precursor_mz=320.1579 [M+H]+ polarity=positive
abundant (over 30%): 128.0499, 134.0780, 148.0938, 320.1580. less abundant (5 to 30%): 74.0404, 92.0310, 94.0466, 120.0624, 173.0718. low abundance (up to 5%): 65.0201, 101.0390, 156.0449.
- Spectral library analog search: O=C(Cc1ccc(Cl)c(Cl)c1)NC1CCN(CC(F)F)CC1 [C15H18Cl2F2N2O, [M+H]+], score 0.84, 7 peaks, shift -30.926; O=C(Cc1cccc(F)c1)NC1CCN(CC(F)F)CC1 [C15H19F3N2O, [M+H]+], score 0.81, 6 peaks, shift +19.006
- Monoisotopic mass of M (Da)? 319.1496
- Formula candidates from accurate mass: C17H19F2N3O (+3.1 ppm), C14H26ClN3OS (+6.6 ppm), C12H19F6N3 (+7.2 ppm), C14H23F2N3OS (-7.4 ppm), C16H21N3O4 (-8.1 ppm); 29 CHNOPSFCl formulas within 10 ppm
- So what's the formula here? C17H19F2N3O
- How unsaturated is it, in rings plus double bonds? 9
- Does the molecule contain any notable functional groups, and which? amide; tertiary amine; benzene ring; pyridine; pyrrolidine
- Best-matching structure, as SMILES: c1ccc2nc(C(=O)NCC3CCCN3CC(F)F)ccc2c1
- Instrument: Bruker timsTOF Pro 2
- Energy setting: stepped 20/40/60 eV
- Collision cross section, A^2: 174.8
